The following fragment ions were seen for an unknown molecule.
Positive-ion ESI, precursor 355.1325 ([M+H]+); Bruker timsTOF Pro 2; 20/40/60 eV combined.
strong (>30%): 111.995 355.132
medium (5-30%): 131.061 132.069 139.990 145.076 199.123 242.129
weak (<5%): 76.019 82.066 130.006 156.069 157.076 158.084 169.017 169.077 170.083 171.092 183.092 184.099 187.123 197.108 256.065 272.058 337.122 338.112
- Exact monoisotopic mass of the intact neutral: 354.1247
- Which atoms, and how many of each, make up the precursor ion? C19H20ClN4O+
- List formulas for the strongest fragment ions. 242.129 C14H16N3O+; 199.123 C13H15N2+; 171.092 C11H11N2+; 145.076 C9H9N2+; 139.990 C6H3ClNO+; 132.069 C8H8N2+; 131.061 C8H7N2+; 111.995 C5H3ClN+
- Assign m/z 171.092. C11H11N2+
- Mass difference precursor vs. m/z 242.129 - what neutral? C5H4ClN
- Elemental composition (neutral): C19H19ClN4O
- What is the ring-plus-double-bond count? 12
- functional_groups: amide; benzene ring; pyridine; piperidine; imidazole; aryl chloride
- Deduced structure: O=C(c1ccc(Cl)cn1)N1CCC(Cc2nc3ccccc3[nH]2)CC1
